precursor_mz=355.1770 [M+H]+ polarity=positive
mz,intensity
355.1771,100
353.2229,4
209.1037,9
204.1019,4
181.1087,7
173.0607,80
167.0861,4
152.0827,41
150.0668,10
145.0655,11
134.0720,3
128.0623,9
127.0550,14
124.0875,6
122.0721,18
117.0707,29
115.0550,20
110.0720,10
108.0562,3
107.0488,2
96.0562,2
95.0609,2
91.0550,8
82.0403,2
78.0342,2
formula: C19H22N4O3
fragments: 173.0607 C11H9O2+; 152.0827 C7H10N3O+; 145.0655 C10H9O+; 127.0550 C10H7+; 122.0721 C6H8N3+; 117.0707 C9H9+; 115.0550 C9H7+; 110.0720 C5H8N3+
smiles: CCc1c(C(=O)N(C)CC2OCCC2c2ncn[nH]2)oc2ccccc12
instrument: Bruker timsTOF Pro 2
collision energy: 20/40/60 eV combined
ccs: 187.5
